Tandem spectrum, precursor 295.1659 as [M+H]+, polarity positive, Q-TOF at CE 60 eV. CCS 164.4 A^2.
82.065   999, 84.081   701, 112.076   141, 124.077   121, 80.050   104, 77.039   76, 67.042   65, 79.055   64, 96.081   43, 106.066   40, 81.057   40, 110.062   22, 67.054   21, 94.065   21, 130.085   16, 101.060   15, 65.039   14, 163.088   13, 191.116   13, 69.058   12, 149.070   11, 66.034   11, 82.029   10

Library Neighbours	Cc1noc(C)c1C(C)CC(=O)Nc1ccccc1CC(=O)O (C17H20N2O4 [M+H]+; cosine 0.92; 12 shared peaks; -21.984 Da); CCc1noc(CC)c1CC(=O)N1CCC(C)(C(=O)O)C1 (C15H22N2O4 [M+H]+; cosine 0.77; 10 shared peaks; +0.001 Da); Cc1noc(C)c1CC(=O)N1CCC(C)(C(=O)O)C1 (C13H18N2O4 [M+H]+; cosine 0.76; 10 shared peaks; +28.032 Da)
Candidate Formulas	C15H22N2O4 (+2.3 ppm), C13H19FN6O (-6.2 ppm), C16H23FN2S (+6.9 ppm); 21 CHNOPSFCl formulas within 10 ppm
Formula	C15H22N2O4
Fragments	124.077 C7H10NO+, 112.076 C6H10NO+, 84.081 C5H10N+, 82.065 C5H8N+, 80.050 C5H6N+, 79.055 C6H7+, 77.039 C6H5+, 67.042 C4H5N+
Smiles	Cc1noc(C)c1C(C)CC(=O)N1CCCC(C(=O)O)C1
